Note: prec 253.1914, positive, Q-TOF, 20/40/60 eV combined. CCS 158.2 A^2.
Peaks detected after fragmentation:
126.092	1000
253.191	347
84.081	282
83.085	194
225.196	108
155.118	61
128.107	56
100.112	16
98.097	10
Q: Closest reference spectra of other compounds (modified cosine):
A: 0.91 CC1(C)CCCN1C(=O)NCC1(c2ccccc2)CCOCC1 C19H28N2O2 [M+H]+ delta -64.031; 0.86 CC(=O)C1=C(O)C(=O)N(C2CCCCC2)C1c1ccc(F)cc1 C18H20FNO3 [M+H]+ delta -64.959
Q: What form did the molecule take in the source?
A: [M+H-H2O]+
Q: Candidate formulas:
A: C14H26N2O3 (+1.3 ppm), C7H23FN8O2 (+7.0 ppm), C12H23FN6 (-7.9 ppm); 4 CHNOPSFCl formulas within 10 ppm
Q: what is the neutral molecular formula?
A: C14H26N2O3
Q: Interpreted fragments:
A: 225.196 C13H25N2O+; 155.118 C8H15N2O+; 128.107 C7H14NO+; 126.092 C7H12NO+; 84.081 C5H10N+; 83.085 C6H11+
Q: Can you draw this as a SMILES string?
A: CCC(CC)(CNC(=O)N1CCCC1(C)C)C(=O)O
